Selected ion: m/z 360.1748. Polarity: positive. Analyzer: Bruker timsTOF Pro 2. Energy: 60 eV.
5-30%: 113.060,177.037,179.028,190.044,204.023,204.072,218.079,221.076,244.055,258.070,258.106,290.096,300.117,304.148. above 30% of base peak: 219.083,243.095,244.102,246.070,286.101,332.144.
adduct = [M+H]+
formula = C19H25N3O2S
smiles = COCCC1(C(=O)Nc2ccc3nc(N4CCCC4)sc3c2)CCC1
